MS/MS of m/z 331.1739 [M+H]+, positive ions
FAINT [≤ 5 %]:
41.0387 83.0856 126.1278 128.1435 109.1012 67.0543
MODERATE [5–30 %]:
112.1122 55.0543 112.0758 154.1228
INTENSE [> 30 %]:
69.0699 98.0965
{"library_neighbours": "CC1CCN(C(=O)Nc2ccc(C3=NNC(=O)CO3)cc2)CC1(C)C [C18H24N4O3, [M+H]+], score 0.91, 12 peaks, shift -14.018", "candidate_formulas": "C15H21F3N4O (-0.4 ppm), C14H28F2O4S (-3.1 ppm), C14H25F3O5 (+3.7 ppm), C12H22F4N4O2 (-3.8 ppm); 22 CHNOPSFCl formulas within 5 ppm", "formula": "C15H21F3N4O", "fragments": "112.1122 C7H14N+; 112.0758 C6H10NO+; 98.0965 C6H12N+; 69.0699 C5H9+; 55.0543 C4H7+", "smiles": "CC1CCN(C(=O)NCc2nccc(C(F)(F)F)n2)CC1(C)C", "instrument": "Orbitrap ID-X", "collision_energy": "NCE 60%"}
